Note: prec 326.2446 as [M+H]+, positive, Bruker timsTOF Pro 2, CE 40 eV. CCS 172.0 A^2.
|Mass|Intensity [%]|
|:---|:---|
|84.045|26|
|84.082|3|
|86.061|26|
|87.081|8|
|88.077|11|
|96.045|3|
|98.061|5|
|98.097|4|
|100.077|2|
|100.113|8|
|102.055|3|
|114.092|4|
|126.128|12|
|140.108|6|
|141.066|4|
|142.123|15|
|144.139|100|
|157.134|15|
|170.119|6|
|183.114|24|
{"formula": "C17H31N3O3", "smiles": "CCCN1CC(CNC(=O)N2CCCOC(C(C)C)C2)CC1=O", "name": "N-[(5-oxo-1-propylpyrrolidin-3-yl)methyl]-2-(propan-2-yl)-1,4-oxazepane-4-carboxamide"}
